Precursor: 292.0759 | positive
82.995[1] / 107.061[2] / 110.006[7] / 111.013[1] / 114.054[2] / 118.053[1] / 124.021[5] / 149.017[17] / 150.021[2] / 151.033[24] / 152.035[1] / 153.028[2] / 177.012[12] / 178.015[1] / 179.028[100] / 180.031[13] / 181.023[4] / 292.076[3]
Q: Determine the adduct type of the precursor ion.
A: [M+H]+
Q: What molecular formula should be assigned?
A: C13H13N3O3S
Q: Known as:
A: 1-{3-methyl-[1,2]thiazolo[5,4-b]pyridine-5-carbonyl}pyrrolidine-3-carboxylic acid
Q: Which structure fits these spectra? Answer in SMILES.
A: Cc1nsc2ncc(C(=O)N3CCC(C(=O)O)C3)cc12
Q: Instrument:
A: Bruker timsTOF Pro 2
Q: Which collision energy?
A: 40 eV
Q: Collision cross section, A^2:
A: 166.3
